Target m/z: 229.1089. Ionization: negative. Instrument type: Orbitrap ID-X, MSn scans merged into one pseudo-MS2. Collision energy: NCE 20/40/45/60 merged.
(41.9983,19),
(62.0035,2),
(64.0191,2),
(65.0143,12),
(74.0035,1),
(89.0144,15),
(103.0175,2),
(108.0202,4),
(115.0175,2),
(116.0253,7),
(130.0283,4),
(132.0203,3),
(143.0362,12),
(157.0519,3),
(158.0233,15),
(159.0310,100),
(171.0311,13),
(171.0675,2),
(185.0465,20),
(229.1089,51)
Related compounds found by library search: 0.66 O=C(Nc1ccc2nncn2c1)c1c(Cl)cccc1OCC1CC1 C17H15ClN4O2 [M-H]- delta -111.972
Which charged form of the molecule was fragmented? [M-H]-
What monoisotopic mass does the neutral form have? 230.1168
Formula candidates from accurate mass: C12H22S2 (-0.5 ppm), C12H14N4O (-2.5 ppm), C7H14F4N4 (+3.1 ppm), C11H18O5 (+3.3 ppm)
Neutral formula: C12H14N4O
Note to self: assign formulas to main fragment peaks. 185.0465 C9H5N4O-, 159.0310 C7H3N4O-, 41.9983 CNO-
Class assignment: Imidazopyrazines
Tentative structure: C#Cc1cnc2[nH]c(=O)n(C(CC)CC)c2n1
Exam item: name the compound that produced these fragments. Tirasemtiv
